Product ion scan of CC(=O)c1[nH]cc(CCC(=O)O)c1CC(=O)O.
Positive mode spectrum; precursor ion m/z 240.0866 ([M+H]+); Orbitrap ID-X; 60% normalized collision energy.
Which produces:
43.0178 20 C2H3O+
67.0415 3
79.0540 24
80.0493 2 C5H6N+
82.0649 10 C5H8N+
95.0491 3
106.0650 79 C7H8N+
107.0491 7 C7H7O+
110.0599 62 C6H8NO+
134.0601 100 C8H8NO+
148.0758 9 C9H10NO+
152.0708 14 C8H10NO2+
180.0659 3 C9H10NO3+
